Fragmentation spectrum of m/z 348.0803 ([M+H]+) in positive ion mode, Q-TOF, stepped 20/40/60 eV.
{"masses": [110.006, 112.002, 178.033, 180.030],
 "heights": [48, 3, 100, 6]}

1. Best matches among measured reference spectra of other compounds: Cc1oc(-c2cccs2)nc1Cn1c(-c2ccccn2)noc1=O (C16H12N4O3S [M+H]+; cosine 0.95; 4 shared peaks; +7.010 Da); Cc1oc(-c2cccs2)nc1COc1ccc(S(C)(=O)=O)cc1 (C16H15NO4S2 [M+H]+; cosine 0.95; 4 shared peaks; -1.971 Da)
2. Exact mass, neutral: 347.0728
3. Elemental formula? C19H13N3O2S
4. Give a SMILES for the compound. Cc1oc(-c2cccs2)nc1Cn1cc(C#N)c(=O)c2ccccc21
